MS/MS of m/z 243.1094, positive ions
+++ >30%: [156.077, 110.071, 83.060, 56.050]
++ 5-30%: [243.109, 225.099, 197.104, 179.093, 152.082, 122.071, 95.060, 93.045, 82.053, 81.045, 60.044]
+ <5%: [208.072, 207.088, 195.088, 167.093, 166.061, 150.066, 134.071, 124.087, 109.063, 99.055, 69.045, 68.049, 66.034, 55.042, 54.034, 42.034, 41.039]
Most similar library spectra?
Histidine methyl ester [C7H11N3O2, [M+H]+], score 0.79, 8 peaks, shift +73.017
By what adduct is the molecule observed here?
[M+H]+
Neutral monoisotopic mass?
242.1015
Which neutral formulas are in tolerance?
C9H20ClFN2S (+0.6 ppm), C9H14N4O4 (+2.6 ppm), C12H13F3N2 (-4.0 ppm), C7H19N2O5P (-4.3 ppm); 7 CHNOPSFCl formulas within 5 ppm
Candidate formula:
C9H14N4O4
Annotate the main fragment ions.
225.099 C9H13N4O3+, 156.077 C6H10N3O2+, 110.071 C5H8N3+, 93.045 C5H5N2+, 83.060 C4H7N2+, 82.053 C4H6N2+, 60.044 C2H6NO+, 56.050 C3H6N+
Identify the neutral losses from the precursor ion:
H2O (water) to 225.099; C3H5NO2 (a serine residue) to 156.077
Characteristic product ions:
110.071 = histidine immonium
Structural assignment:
NC(CO)C(=O)NC(Cc1cnc[nH]1)C(=O)O
Compound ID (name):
Ser-His
Instrument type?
Orbitrap ID-X, MSn scans merged into one pseudo-MS2
CE:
stepped or merged NCE 20/30/40/60
